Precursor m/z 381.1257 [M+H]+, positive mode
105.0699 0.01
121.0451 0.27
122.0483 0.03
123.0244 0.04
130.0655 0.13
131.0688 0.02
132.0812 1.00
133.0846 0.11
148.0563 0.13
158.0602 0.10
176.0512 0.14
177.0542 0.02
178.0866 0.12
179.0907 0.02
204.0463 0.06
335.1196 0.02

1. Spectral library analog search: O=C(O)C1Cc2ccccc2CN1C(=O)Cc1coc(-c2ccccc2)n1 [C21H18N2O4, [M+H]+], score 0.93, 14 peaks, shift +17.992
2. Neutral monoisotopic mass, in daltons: 380.1172
3. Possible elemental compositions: C19H22F2N2S2 (-2.2 ppm), C21H17FN2O4 (+3.1 ppm), C11H18ClF5N6O (+8.8 ppm), C11H27Cl2N4O4P (+9.8 ppm), C15H28ClF3OS2 (-10.0 ppm); 149 CHNOPSFCl formulas within 10 ppm
4. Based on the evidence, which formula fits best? C21H17FN2O4
5. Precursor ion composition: C21H18FN2O4+
6. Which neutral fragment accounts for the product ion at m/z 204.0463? C10H11NO2
7. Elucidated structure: O=C(O)C1Cc2ccccc2CN1C(=O)Cc1coc(-c2ccc(F)cc2)n1
8. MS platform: Bruker timsTOF Pro 2
9. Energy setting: 40 eV
10. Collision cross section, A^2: 184.0
